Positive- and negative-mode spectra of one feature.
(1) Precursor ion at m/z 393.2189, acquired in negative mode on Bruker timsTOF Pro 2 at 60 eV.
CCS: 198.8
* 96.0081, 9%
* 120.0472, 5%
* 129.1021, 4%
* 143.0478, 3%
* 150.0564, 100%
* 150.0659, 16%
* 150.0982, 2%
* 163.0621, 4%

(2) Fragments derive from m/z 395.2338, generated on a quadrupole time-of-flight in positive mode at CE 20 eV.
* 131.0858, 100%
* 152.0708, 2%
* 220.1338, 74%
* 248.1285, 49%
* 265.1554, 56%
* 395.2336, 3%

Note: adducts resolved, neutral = 394.2262 from 393.2189 as [M-H]-; 394.2265 from 395.2338 as [M+H]+.
Question: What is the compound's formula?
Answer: C24H30N2O3
Question: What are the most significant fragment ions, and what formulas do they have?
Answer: from the [M-H]- precursor, 163.0621 C9H9NO2-; 150.0659 C9H10O2-; 150.0564 C8H8NO2-; 129.1021 C6H13N2O-; 96.0081 C4H2NO2-
Question: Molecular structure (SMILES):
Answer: CC(C)CC(C(=O)NC1CCCc2ccccc21)N1C(=O)C2CC=CCC2C1=O
